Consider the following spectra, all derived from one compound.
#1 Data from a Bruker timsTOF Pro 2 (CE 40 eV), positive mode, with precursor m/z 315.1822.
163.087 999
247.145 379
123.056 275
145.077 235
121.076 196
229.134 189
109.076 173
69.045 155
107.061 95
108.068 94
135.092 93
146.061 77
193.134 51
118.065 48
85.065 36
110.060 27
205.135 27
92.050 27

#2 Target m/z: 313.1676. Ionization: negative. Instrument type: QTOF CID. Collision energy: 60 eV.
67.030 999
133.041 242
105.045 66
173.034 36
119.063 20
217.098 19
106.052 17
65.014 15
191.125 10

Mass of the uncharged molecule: 314.1749 from 315.1822 as [M+H]+, 314.1749 from 313.1676 as [M-H]-.
Q: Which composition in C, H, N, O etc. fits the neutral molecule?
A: C17H22N4O2
Q: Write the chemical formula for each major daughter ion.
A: from the [M-H]- precursor, 173.034 C9H5N2O2-; 133.041 C7H5N2O-; 105.045 C6H5N2-; 67.030 C3H3N2-
Q: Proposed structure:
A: CC(C)CC(=O)Nc1ccc(NC(=O)CCn2cccn2)cc1
